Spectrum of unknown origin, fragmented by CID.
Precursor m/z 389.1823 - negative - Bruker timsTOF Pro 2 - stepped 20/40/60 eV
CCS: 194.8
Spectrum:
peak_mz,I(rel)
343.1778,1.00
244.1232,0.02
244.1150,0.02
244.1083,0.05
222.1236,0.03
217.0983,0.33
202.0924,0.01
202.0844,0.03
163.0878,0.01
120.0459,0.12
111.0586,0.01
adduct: [M+HCOO]-
formula: C18H24N4O3
smiles: c1(C(C)(C)NC(C)=O)noc(C(NC(=O)c2ccccc2)C(C)C)n1
